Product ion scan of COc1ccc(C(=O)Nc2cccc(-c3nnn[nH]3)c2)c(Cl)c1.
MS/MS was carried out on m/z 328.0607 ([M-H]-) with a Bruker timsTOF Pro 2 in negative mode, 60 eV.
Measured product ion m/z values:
220.0406 100
118.0290 73
131.0465 34
192.0501 29
220.0508 26
117.0457 23
CCS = 197.7
